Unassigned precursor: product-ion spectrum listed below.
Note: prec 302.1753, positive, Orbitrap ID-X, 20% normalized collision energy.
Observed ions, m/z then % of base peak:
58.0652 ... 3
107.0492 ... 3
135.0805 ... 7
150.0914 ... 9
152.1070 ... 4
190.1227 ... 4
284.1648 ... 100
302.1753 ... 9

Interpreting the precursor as [M+H]+ gives M = 302.1753 - 1.0073, i.e. 301.1680 Da.
Mass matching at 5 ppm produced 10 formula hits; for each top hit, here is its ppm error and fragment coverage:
C18H23NO3 +0.8 ppm, 100%
C11H23N7OS -1.5 ppm, 97%
C8H21F2N7O3 +2.1 ppm, 98%
Best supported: C18H23NO3, mass error +0.8 ppm, RDBE 8.
Candidate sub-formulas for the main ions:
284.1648 C18H22NO2+, loss of water (H2O)
190.1227 C12H16NO+, loss of C6H8O2
152.1070 C9H14NO+, loss of C9H10O2
150.0914 C9H12NO+, loss of C9H12O2
135.0805 C9H11O+, loss of C9H13NO2
Which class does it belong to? Benzene and substituted derivatives / Phenylpropanes
Answer: isoxsuprine; C18H23NO3; CC(COc1ccccc1)NC(C)C(O)c1ccc(O)cc1
